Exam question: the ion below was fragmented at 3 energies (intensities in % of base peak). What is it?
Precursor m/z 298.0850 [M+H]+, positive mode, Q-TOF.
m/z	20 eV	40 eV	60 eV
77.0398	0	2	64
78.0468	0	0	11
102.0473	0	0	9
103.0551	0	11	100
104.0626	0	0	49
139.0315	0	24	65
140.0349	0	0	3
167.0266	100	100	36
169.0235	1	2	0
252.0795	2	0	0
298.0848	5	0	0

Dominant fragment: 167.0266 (C9H8ClO+) at low energy, 103.0551 (C8H7+) at high energy.
Q: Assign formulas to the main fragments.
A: 167.0266 C9H8ClO+; 139.0315 C8H8Cl+; 104.0626 C8H8+; 103.0551 C8H7+; 77.0398 C6H5+
Q: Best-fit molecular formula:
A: C14H16ClNO4
Q: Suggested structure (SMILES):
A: Cc1cc(Cl)c(C(=O)N2CCOC(C(=O)O)C2)cc1C
